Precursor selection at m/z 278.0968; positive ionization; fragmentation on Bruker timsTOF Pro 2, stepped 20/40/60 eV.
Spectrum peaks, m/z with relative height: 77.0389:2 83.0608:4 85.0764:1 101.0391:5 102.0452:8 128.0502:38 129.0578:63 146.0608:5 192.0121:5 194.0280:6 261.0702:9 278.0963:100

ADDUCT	[M+H]+
NEUTRAL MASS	277.0885
PRECURSOR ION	C13H16N3O2S+
FRAGMENTS	261.0702 C13H13N2O2S+, 194.0280 C9H8NO2S+, 192.0121 C9H6NO2S+, 129.0578 C9H7N+, 128.0502 C9H6N+, 83.0608 C4H7N2+
NEUTRAL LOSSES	H3N (ammonia) to 261.0702
DIAGNOSTIC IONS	77.0389 = phenyl
FORMULA	C13H15N3O2S
RDBE	8
GROUPS	primary amine; sulfonamide; benzene ring; pyridine; pyrrolidine
NAME	(3S)-1-(quinoline-5-sulfonyl)pyrrolidin-3-amine
SMILES	c1ccc(S(=O)(=O)N2CCC(N)C2)c2cccnc12
